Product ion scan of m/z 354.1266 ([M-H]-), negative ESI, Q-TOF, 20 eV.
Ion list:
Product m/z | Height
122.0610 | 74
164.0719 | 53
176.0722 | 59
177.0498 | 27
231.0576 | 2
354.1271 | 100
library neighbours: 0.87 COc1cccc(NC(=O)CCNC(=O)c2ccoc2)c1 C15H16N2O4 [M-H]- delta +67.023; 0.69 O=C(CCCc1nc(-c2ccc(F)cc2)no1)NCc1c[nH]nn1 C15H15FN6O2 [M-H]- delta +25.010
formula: C19H18FN3O3
rdbe: 12
smiles: Cc1ccc(NC(=O)CCCc2nc(-c3ccc(F)cc3)no2)c(O)c1
